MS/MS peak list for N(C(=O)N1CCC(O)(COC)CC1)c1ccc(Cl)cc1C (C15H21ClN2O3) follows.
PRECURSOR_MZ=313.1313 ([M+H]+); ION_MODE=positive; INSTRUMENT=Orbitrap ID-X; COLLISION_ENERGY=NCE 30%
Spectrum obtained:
- over 30%: 96.0803,128.1066
- 5 to 30%: 146.1171
- up to 5%: 79.0538,122.0596,263.0944
